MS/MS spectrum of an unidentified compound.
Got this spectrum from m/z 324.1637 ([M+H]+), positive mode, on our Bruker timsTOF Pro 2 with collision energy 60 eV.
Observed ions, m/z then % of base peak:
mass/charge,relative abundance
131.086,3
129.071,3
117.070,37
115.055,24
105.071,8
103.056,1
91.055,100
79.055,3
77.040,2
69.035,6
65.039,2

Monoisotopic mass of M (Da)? 323.1555. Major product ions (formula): 117.070 C9H9+; 115.055 C9H7+; 105.071 C8H9+; 91.055 C7H7+; 69.035 C4H5O+. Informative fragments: 91.055 = benzyl/tropylium. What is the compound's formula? C17H25NO3S. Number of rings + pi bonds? 6. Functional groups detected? amide, benzene ring, pyrrolidine. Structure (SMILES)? CC(CS(C)(=O)=O)C(=O)N1CCC(Cc2ccccc2)C1C.
